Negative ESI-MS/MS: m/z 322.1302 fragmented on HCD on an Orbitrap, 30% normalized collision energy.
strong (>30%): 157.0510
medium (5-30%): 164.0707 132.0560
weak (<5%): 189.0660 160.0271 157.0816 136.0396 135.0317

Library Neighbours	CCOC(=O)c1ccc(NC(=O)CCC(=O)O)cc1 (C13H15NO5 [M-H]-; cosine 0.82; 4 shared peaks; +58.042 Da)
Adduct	[M-H]-
Formula	C17H17N5O2
Groups	phenol, guanidine, benzene ring, imidazole
Smiles	CCOc1cc(C2N=C(N)Nc3nc4ccccc4n32)ccc1O
